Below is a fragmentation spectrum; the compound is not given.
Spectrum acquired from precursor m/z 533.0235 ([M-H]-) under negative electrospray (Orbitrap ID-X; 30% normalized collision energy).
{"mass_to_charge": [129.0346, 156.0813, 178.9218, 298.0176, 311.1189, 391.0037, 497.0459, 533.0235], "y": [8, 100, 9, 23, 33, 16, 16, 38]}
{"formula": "C25H18Cl3FN2O4", "smiles": "CC(C)(F)c1onc(-c2c(Cl)cc(Cl)cc2Cl)c1C(=O)n1cc(C)c2c(C=CC(=O)O)cccc21", "name": "Safusidenib"}
